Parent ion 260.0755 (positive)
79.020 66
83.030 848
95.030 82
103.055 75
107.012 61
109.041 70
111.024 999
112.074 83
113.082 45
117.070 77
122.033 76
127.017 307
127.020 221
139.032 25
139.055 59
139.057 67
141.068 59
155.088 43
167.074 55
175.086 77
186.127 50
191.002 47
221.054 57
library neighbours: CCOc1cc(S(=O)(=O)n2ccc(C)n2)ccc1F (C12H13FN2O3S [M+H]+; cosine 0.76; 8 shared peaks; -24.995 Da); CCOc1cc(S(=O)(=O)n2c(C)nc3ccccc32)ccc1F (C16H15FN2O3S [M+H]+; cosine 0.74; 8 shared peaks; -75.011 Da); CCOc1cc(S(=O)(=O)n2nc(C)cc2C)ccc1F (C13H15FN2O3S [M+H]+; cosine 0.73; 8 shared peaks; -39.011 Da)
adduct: [M+H-H2O]+
formula: C11H16FNO4S
groups: alcohol; sulfonamide; benzene ring; aryl fluoride
smiles: CCOc1cc(S(=O)(=O)NCC(C)O)ccc1F
instrument: Bruker timsTOF Pro 2
collision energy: 40 eV
ccs: 161.3
